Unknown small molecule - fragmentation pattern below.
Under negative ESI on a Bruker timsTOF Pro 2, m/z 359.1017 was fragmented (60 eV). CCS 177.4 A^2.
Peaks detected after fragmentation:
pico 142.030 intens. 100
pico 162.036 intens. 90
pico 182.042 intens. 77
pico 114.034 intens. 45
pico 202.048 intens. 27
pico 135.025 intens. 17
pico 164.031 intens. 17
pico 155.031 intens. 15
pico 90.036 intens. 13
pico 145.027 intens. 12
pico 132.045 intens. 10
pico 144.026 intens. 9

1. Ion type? [M-H]-
2. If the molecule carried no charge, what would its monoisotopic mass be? 360.1086
3. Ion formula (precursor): C19H14F3N2O2-
4. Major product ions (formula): 182.042 C9H6F2NO-, 162.036 C9H5FNO-, 142.030 C9H4NO-
5. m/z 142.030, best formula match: C9H4NO-
6. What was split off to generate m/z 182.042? C10H8FNO
7. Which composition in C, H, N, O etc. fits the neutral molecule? C19H15F3N2O2
8. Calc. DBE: 12
9. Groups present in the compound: amide, benzene ring, indole, trifluoromethyl
10. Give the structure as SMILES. O=C(Cc1c[nH]c2ccccc12)N1CCOc2ccc(C(F)(F)F)cc21
